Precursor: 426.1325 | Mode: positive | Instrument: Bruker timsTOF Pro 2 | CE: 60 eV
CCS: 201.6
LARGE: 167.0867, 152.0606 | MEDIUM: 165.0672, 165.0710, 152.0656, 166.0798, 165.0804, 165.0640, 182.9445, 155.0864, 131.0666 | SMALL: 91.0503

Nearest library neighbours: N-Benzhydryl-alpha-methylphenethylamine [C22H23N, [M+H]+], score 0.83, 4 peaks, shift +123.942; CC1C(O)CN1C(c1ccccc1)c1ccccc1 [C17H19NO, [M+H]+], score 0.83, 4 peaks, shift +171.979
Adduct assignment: [M+Na]+
What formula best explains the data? C24H21NO5
Precursor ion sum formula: C24H21NNaO5+
Which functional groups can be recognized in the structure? ester, amide, benzene ring
Inferred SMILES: O=C(COC(=O)c1ccc2c(c1)OCCO2)NC(c1ccccc1)c1ccccc1
